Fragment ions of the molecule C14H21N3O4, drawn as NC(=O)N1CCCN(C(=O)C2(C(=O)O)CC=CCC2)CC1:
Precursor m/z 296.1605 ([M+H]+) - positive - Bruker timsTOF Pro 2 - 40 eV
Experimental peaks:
{"peakList": [[127.087, 100], [99.056, 98], [101.108, 71], [79.054, 67], [107.049, 62], [77.039, 21], [99.092, 17], [84.081, 14], [81.070, 8], [125.060, 7]]}
